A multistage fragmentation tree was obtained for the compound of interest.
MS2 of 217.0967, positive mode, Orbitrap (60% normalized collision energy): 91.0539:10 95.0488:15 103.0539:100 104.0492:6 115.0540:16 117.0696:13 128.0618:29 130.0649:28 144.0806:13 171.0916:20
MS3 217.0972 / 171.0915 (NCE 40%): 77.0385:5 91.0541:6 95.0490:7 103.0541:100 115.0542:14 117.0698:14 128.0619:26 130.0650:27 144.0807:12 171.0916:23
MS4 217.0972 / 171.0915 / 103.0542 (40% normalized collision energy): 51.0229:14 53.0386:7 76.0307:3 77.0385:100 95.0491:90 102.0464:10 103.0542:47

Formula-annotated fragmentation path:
C12H13N2O2+, minus CH2O2 gives C11H11N2+
adduct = [M+H]+
formula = C12H12N2O2
smiles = Cc1nn(CC(=O)O)cc1-c1ccccc1
